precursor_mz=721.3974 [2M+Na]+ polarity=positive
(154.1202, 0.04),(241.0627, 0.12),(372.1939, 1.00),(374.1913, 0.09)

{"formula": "C15H31N3O4S", "smiles": "CCC(CC)C(O)CNC(=O)NCC1CCN(S(C)(=O)=O)CC1", "name": "3-(3-ethyl-2-hydroxypentyl)-1-[(1-methanesulfonylpiperidin-4-yl)methyl]urea", "instrument": "Bruker timsTOF Pro 2", "collision_energy": "60 eV", "ccs": "254.6"}
